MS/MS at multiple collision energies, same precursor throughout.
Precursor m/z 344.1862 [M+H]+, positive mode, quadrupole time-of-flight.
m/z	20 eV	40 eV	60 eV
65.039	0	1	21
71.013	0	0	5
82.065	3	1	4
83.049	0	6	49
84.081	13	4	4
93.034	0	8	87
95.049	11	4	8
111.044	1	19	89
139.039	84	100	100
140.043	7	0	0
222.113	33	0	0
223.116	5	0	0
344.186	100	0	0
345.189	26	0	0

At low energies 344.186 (C20H26NO4+) dominates the spectrum; 139.039 (C7H7O3+) does so at high energies.
1. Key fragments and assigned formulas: 222.113 C12H16NO3+, 139.039 C7H7O3+, 111.044 C6H7O2+, 95.049 C6H7O+, 93.034 C6H5O+, 84.081 C5H10N+, 83.049 C5H7O+, 65.039 C5H5+
2. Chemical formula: C20H25NO4
3. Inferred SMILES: C(c1cc(C)c(C(=O)O)o1)N1CCC(Oc2cc(C)ccc2C)CC1
